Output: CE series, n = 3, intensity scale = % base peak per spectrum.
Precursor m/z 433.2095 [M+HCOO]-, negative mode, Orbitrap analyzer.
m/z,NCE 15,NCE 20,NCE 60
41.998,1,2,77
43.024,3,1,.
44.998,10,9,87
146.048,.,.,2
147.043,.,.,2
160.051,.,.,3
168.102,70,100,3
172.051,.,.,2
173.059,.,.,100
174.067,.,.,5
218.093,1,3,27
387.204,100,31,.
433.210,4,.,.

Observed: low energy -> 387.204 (C20H27N4O4-) base peak; high energy -> 173.059 (C9H7N3O-) base peak.
1. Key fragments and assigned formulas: 387.204 C20H27N4O4-; 218.093 C11H12N3O2-; 173.059 C9H7N3O-; 168.102 C9H14NO2-; 41.998 CNO-
2. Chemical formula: C20H28N4O4
3. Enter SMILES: O=C(NCC1(O)CCCCCC1)Nc1ccc2nc(N3CCOCC3)oc2c1
